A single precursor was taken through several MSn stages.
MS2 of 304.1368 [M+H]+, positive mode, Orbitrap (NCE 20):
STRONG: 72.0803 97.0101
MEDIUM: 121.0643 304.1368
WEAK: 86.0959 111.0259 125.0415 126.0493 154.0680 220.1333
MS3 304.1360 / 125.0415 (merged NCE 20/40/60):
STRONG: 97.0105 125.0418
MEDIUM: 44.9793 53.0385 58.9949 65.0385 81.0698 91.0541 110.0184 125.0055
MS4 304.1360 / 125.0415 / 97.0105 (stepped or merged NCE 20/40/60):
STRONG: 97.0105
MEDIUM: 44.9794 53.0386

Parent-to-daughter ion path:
C17H22NO2S+, minus C10H13NO2 gives C7H9S+, minus C2H4 gives C5H5S+
Q: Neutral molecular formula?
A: C17H21NO2S
Q: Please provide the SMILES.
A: c1(OC(C)C(=O)N(CCC)Cc2ccsc2)ccccc1
